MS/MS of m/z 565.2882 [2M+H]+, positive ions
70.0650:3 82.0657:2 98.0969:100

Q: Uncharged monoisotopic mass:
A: 282.1402
Q: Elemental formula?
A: C14H22N2O2S
Q: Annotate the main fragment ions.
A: 98.0969 C6H12N+; 70.0650 C4H8N+
Q: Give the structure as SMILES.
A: CCS(=O)(=O)c1ccc(NC2CCCNC2C)cc1
Q: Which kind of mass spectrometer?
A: Bruker timsTOF Pro 2
Q: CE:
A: 60 eV
Q: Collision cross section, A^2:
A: 234.3
